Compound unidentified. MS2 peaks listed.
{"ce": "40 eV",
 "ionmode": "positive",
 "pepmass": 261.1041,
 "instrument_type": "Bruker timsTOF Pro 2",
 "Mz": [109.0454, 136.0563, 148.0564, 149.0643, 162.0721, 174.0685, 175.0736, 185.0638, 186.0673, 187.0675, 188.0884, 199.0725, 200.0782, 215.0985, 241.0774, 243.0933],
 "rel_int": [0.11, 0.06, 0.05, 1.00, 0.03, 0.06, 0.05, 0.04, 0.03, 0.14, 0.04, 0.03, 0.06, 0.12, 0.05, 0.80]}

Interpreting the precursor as [M+H]+ gives M = 261.1041 - 1.0073, i.e. 260.0968 Da.
Even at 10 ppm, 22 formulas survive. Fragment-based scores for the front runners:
C14H13FN2O2 +2.8 ppm, 93%
C6H17FN4O4S +5.3 ppm, 87%
C7H10F2N8O +8.7 ppm, 86%
C9H16N4O3S +9.7 ppm, 87%
For C14H13FN2O2, m/z 109.0454 corresponds to C7H6F+; C9H16N4O3S offers no such fragment.
Looks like C14H13FN2O2 is the answer: fragments fit, +2.8 ppm, RDBE 9.
Observed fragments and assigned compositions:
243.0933 C14H12FN2O+, loss of water (H2O)
215.0985 C13H12FN2+, loss of formic acid (or H2O + CO) (CH2O2)
187.0675 C11H8FN2+, loss of C3H6O2
185.0638 C12H8FN+, loss of C2H6NO2
109.0454 C7H6F+, loss of C7H8N2O2; fluorobenzyl
Everything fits Cc1ccc(F)c(-n2nc(C(=O)O)c3c2CCC3)c1, a C14H13FN2O2 molecule.
